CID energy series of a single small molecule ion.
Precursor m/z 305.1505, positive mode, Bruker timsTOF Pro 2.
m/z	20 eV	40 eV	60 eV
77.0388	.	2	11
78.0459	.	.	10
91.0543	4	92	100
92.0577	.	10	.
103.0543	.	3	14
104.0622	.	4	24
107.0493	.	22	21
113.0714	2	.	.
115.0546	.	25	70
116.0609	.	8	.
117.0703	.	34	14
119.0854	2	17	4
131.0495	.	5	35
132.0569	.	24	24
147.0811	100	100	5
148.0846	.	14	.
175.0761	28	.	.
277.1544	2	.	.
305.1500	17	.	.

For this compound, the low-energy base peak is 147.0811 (C10H11O+) and the high-energy base peak is 91.0543 (C7H7+).
Question: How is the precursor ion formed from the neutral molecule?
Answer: [M+H]+
Question: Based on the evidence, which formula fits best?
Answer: C16H20N2O4
Question: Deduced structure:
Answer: COc1cccc(C2(C(=O)N3CCC(O)(C(N)=O)C3)CC2)c1
